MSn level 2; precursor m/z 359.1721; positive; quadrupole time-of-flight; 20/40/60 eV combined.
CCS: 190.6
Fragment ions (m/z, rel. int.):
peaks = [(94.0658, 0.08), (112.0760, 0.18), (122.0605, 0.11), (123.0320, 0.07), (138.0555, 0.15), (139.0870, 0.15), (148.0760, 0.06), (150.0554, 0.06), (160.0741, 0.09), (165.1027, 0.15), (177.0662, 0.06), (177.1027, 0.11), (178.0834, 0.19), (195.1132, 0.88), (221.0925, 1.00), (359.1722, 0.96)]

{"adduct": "[M+H]+", "formula": "C18H22N4O4", "groups": "methoxy, urea, pyridine", "smiles": "COc1ccc(C2OCCC2NC(=O)Nc2c(C)noc2C2CC2)cn1", "name": "rac-1-(5-cyclopropyl-3-methyl-1,2-oxazol-4-yl)-3-[(2R,3S)-2-(6-methoxypyridin-3-yl)oxolan-3-yl]urea"}
